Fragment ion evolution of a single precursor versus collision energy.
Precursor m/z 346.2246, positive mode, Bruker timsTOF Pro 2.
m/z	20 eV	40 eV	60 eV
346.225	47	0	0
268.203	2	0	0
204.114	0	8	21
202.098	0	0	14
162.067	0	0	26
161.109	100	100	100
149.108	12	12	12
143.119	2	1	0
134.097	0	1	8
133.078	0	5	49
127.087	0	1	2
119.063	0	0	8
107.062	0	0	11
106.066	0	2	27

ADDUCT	[M+H]+
FORMULA	C18H27N5O2
SMILES	CC(=O)N1CCC(NC(=O)NCc2ccc(N3CCCC3)nc2)CC1
